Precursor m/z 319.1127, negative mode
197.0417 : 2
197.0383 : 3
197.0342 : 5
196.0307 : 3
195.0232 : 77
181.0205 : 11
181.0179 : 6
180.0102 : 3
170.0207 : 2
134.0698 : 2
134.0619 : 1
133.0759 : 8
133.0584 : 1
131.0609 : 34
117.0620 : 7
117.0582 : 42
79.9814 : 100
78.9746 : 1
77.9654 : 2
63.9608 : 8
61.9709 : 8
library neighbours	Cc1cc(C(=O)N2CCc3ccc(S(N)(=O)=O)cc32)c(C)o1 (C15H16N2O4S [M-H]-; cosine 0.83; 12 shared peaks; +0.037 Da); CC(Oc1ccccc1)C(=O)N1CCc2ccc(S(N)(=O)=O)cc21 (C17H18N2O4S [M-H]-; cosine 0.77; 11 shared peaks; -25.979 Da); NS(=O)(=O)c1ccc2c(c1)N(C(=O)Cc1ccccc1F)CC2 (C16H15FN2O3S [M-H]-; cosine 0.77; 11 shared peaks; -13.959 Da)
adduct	[M-H]-
candidate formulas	C16H20N2O3S (+1.6 ppm), C18H21ClO3 (+6.4 ppm), C16H23ClF2S (+7.1 ppm); 55 CHNOPSFCl formulas within 10 ppm
formula	C16H20N2O3S
precursor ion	C16H19N2O3S-
fragments	195.0232 C8H7N2O2S-; 181.0205 C8H7NO2S-; 117.0582 C8H7N-; 79.9814 H2NO2S-; 63.9608 O2S-
smiles	C(=O)(CC1=CCCCC1)N1CCc2ccc(S(N)(=O)=O)cc21
name	1-[2-(cyclohex-1-en-1-yl)acetyl]-2,3-dihydro-1H-indole-6-sulfonamide
instrument	Bruker timsTOF Pro 2
collision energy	60 eV
ccs	175.2
